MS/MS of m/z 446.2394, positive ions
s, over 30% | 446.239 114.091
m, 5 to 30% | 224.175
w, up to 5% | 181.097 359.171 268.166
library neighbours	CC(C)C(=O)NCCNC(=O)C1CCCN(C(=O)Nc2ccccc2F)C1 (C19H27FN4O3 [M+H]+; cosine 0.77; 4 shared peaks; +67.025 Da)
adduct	[M+H]+
neutral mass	445.2325
formula	C22H31N5O5
precursor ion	C22H32N5O5+
smiles	COc1ccc(-c2noc(N3CCC(C(=O)NCCN4CCOCC4)CC3)n2)cc1OC
name	1-[3-(3,4-DIMETHOXYPHENYL)-1,2,4-OXADIAZOL-5-YL]-N-[2-(MORPHOLIN-4-YL)ETHYL]PIPERIDINE-4-CARBOXAMIDE
instrument	Orbitrap ID-X
collision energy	NCE 15
